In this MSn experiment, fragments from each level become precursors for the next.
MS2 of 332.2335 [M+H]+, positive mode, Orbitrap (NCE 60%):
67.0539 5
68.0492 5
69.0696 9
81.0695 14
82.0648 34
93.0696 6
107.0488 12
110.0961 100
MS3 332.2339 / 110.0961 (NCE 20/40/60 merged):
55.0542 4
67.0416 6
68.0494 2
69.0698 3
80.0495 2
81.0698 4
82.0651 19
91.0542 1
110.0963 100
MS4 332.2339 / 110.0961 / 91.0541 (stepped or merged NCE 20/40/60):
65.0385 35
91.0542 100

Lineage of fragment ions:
C19H30N3O2+, minus C12H18N2O2 gives C7H12N+, minus H5N gives C7H7+
formula	C19H29N3O2
smiles	CC(C)Oc1cccc(CNC(=O)CNC2CCNC23CCC3)c1
